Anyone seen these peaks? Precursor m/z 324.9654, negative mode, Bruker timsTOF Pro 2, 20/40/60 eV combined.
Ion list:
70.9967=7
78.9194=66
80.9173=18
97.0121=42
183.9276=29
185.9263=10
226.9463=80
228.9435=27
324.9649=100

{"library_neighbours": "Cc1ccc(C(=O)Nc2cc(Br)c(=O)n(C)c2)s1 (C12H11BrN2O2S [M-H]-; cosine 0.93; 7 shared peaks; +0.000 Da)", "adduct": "[M-H]-", "formula": "C12H11BrN2O2S", "fragments": "226.9463 C7H4BrN2O2-, 183.9276 C5HBrN2O-, 97.0121 C5H5S-, 78.9194 Br-", "groups": "amide; pyridine; thiophene; aryl bromide", "smiles": "Cc1ccsc1C(=O)Nc1cc(Br)c(=O)n(C)c1"}
